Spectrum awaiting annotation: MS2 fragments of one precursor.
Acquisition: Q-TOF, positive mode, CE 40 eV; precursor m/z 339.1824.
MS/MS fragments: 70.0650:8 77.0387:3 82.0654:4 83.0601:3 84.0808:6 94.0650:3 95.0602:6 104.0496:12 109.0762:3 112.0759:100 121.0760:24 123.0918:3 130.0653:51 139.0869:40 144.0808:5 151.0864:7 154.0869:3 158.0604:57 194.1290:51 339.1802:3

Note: [M+H]+ assumed; M = 339.1824 - 1.0073 = 338.1751 Da.
We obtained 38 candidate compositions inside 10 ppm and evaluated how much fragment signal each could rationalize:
C16H23FN4O3 -0.9 ppm, 100%
C17H27N2O3P -2.4 ppm, 100%
C19H22N4O2 +2.5 ppm, 100%
C12H19FN10O +7.1 ppm, 99%
C16H26N4O2S -7.5 ppm, 100%
Rather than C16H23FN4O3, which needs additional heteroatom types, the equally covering C19H22N4O2 is selected (+2.5 ppm, RDBE 11).
Fragment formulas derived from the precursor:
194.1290 C10H16N3O+, loss of C9H7NO
158.0604 C10H8NO+, loss of C9H15N3O
151.0864 C8H11N2O+, loss of C11H12N2O
139.0869 C7H11N2O+, loss of C12H12N2O
130.0653 C9H8N+, loss of C10H15N3O2
121.0760 C7H9N2+, loss of C12H14N2O2
112.0759 C6H10NO+, loss of C13H13N3O
104.0496 C7H6N+, loss of C12H17N3O2
70.0650 C4H8N+, loss of C15H15N3O2
With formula C19H22N4O2, the structure that explains the spectrum is Cc1cnn(CC2CN(Cc3cc(-c4ccccc4)no3)CCO2)c1.
